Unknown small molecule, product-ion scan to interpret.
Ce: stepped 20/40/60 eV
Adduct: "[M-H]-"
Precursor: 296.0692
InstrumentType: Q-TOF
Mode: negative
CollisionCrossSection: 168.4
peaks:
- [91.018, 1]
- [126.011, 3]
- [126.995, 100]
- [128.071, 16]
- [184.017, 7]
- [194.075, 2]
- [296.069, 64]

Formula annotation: C14H16ClNO4
Double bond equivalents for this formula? 7
Please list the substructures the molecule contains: carboxylic acid, amide, benzene ring, pyrrolidine, aryl chloride
Structural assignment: CC1(C(=O)O)CCN(C(=O)COc2ccccc2Cl)C1
